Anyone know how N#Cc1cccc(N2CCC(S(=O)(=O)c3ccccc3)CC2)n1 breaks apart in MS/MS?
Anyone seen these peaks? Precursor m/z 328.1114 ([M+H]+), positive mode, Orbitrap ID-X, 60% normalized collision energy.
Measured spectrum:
# Ion m/z,RelativeIntensity
55.0539,0.051
67.0538,0.028
105.0443,0.020
121.0392,0.055
132.0551,1.000
144.0553,0.027
148.0501,0.020
158.0708,0.150
186.1023,0.063
